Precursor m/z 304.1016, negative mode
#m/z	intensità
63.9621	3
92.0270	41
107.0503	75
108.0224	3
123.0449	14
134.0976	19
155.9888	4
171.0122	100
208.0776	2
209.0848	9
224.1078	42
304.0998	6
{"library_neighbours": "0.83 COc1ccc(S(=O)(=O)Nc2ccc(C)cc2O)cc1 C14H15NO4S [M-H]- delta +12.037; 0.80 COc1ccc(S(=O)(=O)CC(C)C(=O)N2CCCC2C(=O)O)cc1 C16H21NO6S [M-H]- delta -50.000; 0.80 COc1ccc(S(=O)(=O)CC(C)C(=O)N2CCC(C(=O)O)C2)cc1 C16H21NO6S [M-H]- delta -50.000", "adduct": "[M-H]-", "neutral_mass": "305.1086", "formula": "C16H19NO3S", "precursor_ion": "C16H18NO3S-", "fragments": "171.0122 C7H7O3S-; 107.0503 C7H7O-; 92.0270 C6H4O-", "smiles": "CCc1cccc(C)c1NS(=O)(=O)c1cccc(OC)c1", "instrument": "Bruker timsTOF Pro 2", "collision_energy": "40 eV", "ccs": "168.1"}
